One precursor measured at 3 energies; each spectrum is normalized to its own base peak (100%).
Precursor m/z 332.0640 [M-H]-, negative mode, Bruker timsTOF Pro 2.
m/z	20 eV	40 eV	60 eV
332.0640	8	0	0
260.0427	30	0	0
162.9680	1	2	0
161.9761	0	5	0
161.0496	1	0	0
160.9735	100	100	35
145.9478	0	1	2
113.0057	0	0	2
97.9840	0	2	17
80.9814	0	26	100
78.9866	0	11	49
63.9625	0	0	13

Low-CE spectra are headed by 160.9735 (C5H5O2S2-); high-CE spectra are headed by 80.9814 (C4HS-).
Question: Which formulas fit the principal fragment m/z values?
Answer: 260.0427 C10H14NO3S2-; 160.9735 C5H5O2S2-; 80.9814 C4HS-; 78.9866 CH3O2S-; 63.9625 O2S-
Question: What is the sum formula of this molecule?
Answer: C13H19NO5S2
Question: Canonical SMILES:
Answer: O=S(C)(=O)c1ccc(C(=O)N(CCC(=O)O)CC(C)C)s1
